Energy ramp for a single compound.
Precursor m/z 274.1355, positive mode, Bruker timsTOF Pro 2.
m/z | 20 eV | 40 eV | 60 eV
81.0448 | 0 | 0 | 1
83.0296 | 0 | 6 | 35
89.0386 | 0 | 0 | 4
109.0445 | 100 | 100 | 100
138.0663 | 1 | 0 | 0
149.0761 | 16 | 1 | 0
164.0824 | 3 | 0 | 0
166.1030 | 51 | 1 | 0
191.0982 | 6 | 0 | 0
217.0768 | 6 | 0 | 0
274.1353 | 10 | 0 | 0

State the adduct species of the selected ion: [M+H]+
Assign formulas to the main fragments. 166.1030 C10H13FN+; 149.0761 C10H10F+; 109.0445 C7H6F+
Which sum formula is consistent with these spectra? C15H16FN3O
Compound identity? N-cyclopropyl-N-[(2-fluorophenyl)methyl]-4-methyl-1H-pyrazole-3-carboxamide
Identify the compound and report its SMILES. Cc1c[nH]nc1C(=O)N(Cc1ccccc1F)C1CC1
